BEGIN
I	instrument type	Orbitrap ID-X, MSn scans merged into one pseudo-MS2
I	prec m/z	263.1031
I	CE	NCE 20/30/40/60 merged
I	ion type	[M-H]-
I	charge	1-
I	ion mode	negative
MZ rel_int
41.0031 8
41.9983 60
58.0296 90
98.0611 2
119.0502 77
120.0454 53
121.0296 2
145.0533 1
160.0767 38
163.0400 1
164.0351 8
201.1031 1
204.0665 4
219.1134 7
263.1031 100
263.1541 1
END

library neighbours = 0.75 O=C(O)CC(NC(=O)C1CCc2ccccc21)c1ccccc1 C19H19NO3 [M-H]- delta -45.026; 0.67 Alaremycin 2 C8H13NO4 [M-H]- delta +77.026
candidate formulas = C8H17ClN6O2 (+0.9 ppm), C7H17N6O3P (+1.5 ppm), C13H16N2O4 (-2.4 ppm), C14H17FN2S (+2.8 ppm); 9 CHNOPSFCl formulas within 5 ppm
formula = C13H16N2O4
rdbe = 7
smiles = CC(C)(CC(N)=O)NC(=O)c1ccc(C(=O)O)cc1
